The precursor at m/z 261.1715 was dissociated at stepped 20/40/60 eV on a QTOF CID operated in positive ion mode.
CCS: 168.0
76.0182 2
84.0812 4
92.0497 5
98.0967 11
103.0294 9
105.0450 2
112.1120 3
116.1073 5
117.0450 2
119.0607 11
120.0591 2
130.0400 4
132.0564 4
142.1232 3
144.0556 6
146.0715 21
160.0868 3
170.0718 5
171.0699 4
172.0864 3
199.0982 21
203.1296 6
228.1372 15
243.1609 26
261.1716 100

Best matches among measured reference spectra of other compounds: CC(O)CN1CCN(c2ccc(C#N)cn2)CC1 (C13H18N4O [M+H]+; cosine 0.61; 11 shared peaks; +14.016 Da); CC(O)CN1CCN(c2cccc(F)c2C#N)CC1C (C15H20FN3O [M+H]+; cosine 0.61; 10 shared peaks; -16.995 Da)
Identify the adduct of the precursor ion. [M+H]+
Calculate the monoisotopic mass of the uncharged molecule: 260.1637
Give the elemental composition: C14H20N4O
rdbe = 7
Which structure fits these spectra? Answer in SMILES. CC(O)CN1CCN(c2ccc(C#N)nc2)C(C)C1
